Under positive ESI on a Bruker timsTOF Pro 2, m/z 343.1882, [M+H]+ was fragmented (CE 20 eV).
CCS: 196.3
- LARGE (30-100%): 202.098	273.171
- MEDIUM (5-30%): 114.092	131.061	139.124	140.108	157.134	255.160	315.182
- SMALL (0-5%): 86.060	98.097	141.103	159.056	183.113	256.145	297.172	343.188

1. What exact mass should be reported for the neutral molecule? 342.1804
2. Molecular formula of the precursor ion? C17H23N6O2+
3. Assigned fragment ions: 157.134 C8H17N2O+, 140.108 C8H14NO+, 139.124 C8H15N2+, 114.092 C6H12NO+, 86.060 C4H8NO+
4. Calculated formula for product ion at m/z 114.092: C6H12NO+
5. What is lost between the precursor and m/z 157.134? C9H6N4O
6. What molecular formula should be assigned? C17H22N6O2
7. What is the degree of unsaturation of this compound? 10
8. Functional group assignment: amide, benzene ring, piperazine
9. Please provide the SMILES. CC(=O)N1CCN(C(=O)Cc2ccc(-n3cnnn3)cc2)C(C)(C)C1
